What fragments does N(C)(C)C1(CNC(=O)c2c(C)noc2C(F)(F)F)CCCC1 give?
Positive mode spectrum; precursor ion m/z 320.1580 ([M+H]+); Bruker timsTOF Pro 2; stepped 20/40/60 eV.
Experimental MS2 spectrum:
strong (>30%): 128.0152 178.0119 [C6H3F3NO2+] 275.1012 [C12H14F3N2O2+] 320.1593 [C14H21F3N3O2+]
medium (5-30%): 79.0556 81.0711 [C6H9+] 195.0385 [C6H6F3N2O2+] 207.0384 [C7H6F3N2O2+]
